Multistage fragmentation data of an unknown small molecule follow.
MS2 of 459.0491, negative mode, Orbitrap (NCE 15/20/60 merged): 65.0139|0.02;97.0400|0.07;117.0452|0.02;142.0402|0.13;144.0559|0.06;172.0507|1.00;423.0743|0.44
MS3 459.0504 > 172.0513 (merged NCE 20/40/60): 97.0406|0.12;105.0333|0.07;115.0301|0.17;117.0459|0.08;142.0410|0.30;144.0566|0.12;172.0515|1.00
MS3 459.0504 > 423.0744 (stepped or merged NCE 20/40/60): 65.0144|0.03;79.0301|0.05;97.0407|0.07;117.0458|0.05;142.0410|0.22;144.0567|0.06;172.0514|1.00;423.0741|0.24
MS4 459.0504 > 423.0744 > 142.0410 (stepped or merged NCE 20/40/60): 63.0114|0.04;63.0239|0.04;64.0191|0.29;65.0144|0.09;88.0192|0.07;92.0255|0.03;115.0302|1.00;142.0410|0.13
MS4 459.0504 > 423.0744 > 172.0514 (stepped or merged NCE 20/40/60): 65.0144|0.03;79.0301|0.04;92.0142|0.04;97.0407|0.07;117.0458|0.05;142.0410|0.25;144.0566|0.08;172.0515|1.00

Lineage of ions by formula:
C18H15ClF3N4O3S- -(C9H9ClF3NO2S)-> C9H6N3O-
C18H15ClF3N4O3S- -(ClH)-> C18H14F3N4O3S- -(C10H10F3NO3S)-> C8H4N3-
C18H15ClF3N4O3S- -(ClH)-> C18H14F3N4O3S- -(C9H8F3NO2S)-> C9H6N3O-
What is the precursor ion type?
[M+Cl]-
What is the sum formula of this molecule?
C18H15F3N4O3S
Annotated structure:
O=S(=O)(NCCn1ccn2nc(-c3ccco3)cc12)c1ccc(C(F)(F)F)cc1
